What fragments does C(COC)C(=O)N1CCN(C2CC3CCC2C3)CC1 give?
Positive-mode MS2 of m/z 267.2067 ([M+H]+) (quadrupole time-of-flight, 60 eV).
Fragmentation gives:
           m/z  intensity (%)     assignment
--------------------------------------------
       65.0388              7          C5H5+
       67.0548             60          C5H7+
       70.0655              4         C4H8N+
       77.0388             14          C6H5+
       79.0543              6          C6H7+
       80.0620              7          C6H8+
       82.0651              3         C5H8N+
       85.0764              2        C4H9N2+
       87.0922             35       C4H11N2+
       91.0543             12          C7H7+
       93.0704             23          C7H9+
       95.0859            100         C7H11+
       98.0601              4        C5H8NO+
      113.0709              2       C5H9N2O+
      141.1020              3      C7H13N2O+
